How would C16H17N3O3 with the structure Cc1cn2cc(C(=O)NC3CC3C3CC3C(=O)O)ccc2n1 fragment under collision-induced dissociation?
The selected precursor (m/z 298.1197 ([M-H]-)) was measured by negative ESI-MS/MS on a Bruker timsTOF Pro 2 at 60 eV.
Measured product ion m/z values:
78.0337 | 3
103.0421 | 11
117.0440 | 6
129.0453 | 39
130.0561 | 12
131.0610 | 100
132.0306 | 5
CCS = 171.6
